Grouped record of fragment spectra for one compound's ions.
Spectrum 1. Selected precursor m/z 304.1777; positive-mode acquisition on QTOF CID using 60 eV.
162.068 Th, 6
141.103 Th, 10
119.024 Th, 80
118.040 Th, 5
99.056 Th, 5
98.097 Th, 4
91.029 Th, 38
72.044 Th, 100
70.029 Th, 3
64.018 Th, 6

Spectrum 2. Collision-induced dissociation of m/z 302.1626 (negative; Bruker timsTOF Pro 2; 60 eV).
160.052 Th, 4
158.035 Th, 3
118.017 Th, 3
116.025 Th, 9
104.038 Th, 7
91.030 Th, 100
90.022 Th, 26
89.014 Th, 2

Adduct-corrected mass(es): 303.1704 from 304.1777 as [M+H]+, 303.1699 from 302.1626 as [M-H]-.
- What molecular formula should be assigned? C15H21N5O2
- MS2 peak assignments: from the [M+H]+ precursor, 162.068 C8H8N3O+, 141.103 C7H13N2O+, 119.024 C6H3N2O+, 91.029 C5H3N2+, 72.044 C3H6NO+
- Deduced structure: CN(C)C(=O)N1CCN(C(=O)c2cc(C#N)c[nH]2)C(C)(C)C1
